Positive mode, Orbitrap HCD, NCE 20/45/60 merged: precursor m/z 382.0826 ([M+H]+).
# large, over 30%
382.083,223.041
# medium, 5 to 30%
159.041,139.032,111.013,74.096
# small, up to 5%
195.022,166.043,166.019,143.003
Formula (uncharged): C17H14F3N3O2S. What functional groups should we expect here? thioether; benzene ring; pyridine; pyrimidine; trifluoromethyl. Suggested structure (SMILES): Cn1c(=O)c2c(SCc3cccc(C(F)(F)F)c3)ccnc2n(C)c1=O.
